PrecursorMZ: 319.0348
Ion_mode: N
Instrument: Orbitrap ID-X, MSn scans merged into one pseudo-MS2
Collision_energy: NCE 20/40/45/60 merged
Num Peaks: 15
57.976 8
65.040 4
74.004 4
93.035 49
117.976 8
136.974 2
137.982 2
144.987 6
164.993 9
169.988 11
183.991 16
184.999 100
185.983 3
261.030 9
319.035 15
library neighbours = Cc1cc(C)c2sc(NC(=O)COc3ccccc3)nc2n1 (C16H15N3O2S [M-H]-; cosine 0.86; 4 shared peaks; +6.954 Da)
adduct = [M-H]-
neutral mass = 320.0431
formula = C15H10F2N2O2S
fragments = 184.999 C7H3F2N2S-; 183.991 C7H2F2N2S-; 93.035 C6H5O-
smiles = O=C(COc1ccccc1)Nc1nc2c(F)cc(F)cc2s1
